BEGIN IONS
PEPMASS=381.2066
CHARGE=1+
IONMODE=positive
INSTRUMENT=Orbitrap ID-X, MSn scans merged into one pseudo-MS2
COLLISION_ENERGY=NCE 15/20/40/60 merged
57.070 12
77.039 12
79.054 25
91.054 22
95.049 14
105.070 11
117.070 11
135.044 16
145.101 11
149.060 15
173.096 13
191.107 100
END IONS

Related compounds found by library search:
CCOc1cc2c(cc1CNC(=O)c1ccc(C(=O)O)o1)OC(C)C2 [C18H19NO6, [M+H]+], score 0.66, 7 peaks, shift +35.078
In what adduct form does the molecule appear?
[M+H]+
Formula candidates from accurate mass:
C19H31F3O2S (-1.0 ppm), C24H28O4 (+1.5 ppm), C12H29ClN10S (+1.9 ppm), C18H29N4O3P (+4.2 ppm); 29 CHNOPSFCl formulas within 5 ppm
Assigned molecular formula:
C24H28O4
Top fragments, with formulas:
191.107 C12H15O2+, 149.060 C9H9O2+, 135.044 C8H7O2+, 91.054 C7H7+, 79.054 C6H7+
Peaks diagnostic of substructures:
57.070 = butyl cation
State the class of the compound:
Furanones
State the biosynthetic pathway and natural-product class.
Polyketides > Cyclic polyketides > Phthalide derivatives
Give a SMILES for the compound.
CCCC=C1OC(=O)C2=C1CCC1C3C=C4C(=O)OC(=CCCC)C4(CC3)C21
Compound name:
Levistilide A
Family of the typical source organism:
Apiaceae
